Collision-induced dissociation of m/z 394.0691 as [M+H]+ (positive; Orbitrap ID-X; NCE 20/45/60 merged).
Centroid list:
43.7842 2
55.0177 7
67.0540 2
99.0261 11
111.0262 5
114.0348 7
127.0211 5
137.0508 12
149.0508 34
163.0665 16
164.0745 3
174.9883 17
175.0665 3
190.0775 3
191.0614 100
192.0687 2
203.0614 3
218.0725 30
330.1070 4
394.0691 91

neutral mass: 393.0617
precursor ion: C17H17FN3O3S2+
fragments: 218.0725 C11H9FN3O+, 191.0614 C10H8FN2O+, 149.0508 C8H6FN2+
formula: C17H16FN3O3S2
rdbe: 11
groups: sulfonamide, pyridine, thiophene, pyrimidine, aryl fluoride
smiles: CCc1ccc(S(=O)(=O)N2CCc3nc4ccc(F)cn4c(=O)c3C2)s1
